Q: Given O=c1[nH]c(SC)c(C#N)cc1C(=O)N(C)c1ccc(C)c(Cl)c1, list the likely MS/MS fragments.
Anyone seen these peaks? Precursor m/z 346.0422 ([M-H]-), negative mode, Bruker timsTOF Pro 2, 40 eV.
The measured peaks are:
M/Z | abundance [%]
:-: | :-:
89.9987 | 24.1
90.0225 | 29.3
117.0101 | 58.9
118.0171 | 44.2
119.0256 | 59.9
120.9875 | 24.6
136.0103 | 50.5
141.0116 | 29.7
162.9970 | 42.6
164.0050 | 28.8
243.0326 | 26.3
300.0552 | 100.0
